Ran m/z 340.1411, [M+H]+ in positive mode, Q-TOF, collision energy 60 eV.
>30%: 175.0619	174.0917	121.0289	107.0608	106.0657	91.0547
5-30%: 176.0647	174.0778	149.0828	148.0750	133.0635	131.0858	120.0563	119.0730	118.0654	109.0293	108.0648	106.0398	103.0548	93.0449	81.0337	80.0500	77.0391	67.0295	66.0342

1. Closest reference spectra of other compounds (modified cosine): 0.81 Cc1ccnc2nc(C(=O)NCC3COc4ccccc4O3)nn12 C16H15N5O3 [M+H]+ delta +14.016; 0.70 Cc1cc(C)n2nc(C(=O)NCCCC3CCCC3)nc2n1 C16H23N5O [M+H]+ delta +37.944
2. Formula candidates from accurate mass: C17H17N5O3 (+2.0 ppm), C15H22N3O4P (-2.9 ppm), C10H22FN7OS2 (+7.9 ppm), C7H18ClF4N9 (+8.4 ppm); 49 CHNOPSFCl formulas within 10 ppm
3. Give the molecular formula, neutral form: C17H17N5O3
4. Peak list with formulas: 175.0619 C8H7N4O+, 149.0828 C7H9N4+, 121.0289 C7H5O2+, 119.0730 C8H9N+, 106.0657 C7H8N+, 91.0547 C7H7+, 77.0391 C6H5+, 66.0342 C4H4N+
5. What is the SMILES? Cc1cc(C)n2nc(C(=O)NCC3COc4ccccc4O3)nc2n1
